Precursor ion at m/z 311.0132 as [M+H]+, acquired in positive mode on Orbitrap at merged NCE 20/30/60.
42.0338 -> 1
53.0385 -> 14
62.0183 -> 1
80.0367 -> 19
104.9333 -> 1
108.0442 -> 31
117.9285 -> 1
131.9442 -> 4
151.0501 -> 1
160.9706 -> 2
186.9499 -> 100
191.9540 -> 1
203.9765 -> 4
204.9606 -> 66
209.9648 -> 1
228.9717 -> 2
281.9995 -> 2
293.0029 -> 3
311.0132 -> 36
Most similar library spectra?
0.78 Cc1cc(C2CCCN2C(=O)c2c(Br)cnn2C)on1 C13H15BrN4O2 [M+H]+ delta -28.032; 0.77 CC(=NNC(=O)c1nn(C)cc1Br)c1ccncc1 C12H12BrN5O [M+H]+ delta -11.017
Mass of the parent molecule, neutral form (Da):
310.0065
Proposed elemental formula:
C11H11BrN4O2
Which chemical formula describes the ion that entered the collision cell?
C11H12BrN4O2+
Propose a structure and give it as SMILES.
Cc1ccc(C=NNC(=O)c2c(Br)cnn2C)o1
